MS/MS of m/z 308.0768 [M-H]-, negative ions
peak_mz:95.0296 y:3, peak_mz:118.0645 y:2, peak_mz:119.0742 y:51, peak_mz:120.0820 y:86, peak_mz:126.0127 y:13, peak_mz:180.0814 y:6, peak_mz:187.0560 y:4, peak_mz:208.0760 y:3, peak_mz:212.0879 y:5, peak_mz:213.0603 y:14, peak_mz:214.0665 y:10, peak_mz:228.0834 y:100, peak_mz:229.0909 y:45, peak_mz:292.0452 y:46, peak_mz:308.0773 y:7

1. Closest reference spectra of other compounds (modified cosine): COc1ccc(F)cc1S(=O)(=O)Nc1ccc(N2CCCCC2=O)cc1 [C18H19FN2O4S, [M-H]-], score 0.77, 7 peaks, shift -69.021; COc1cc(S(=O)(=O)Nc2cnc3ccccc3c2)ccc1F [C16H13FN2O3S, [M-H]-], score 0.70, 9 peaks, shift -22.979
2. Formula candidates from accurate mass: C15H16FNO3S (+1.9 ppm), C9H12N9O2P (-3.5 ppm), C9H18F3NO5S (-5.5 ppm), C9H19Cl2F2N3O2 (+5.9 ppm), C11H16FNO8 (-6.2 ppm); 49 CHNOPSFCl formulas within 10 ppm
3. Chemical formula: C15H16FNO3S
4. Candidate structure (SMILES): CCc1ccc(NS(=O)(=O)c2cc(F)ccc2OC)cc1
5. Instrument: Bruker timsTOF Pro 2
6. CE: 40 eV
7. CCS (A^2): 168.2
